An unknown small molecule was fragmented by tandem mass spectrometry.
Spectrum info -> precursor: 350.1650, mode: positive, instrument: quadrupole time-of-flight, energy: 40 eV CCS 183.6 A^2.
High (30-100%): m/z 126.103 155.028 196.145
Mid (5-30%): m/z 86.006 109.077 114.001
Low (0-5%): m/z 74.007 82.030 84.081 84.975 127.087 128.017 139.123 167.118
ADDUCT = [M+H]+
NEUTRAL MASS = 349.1572
FORMULA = C16H23N5O2S
RDBE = 8
SMILES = CNc1snc(C)c1C(=O)N1CCCC(c2noc(C(C)C)n2)C1
NAME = N,3-dimethyl-4-{3-[5-(propan-2-yl)-1,2,4-oxadiazol-3-yl]piperidine-1-carbonyl}-1,2-thiazol-5-amine
